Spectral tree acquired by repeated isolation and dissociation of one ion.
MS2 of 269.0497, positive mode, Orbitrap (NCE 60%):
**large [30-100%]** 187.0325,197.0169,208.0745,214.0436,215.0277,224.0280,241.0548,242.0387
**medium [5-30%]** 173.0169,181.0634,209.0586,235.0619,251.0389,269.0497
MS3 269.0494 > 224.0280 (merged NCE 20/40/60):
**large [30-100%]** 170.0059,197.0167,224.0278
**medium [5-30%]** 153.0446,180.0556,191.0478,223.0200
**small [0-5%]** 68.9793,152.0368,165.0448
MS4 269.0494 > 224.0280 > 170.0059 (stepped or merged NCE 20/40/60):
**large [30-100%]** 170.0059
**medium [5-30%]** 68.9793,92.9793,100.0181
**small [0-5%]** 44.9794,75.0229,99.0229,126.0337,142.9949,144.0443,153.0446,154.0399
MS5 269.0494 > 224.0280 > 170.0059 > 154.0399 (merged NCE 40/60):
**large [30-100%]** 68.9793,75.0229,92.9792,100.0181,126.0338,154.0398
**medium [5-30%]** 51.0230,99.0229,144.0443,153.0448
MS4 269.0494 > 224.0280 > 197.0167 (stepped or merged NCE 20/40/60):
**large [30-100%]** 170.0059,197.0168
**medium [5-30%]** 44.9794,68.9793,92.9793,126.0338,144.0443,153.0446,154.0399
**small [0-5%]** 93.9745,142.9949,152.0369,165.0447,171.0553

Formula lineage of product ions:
C13H9N4OS+ -(CH3NO)-> C12H6N3S+ -(C2H2N2)-> C10H4NS+
C13H9N4OS+ -(CH3NO)-> C12H6N3S+ -(CHN)-> C11H5N2S+
1. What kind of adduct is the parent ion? [M+H]+
2. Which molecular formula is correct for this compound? C13H8N4OS
3. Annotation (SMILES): O=C1Nc2ccc3ncsc3c2C1=Cc1cnc[nH]1
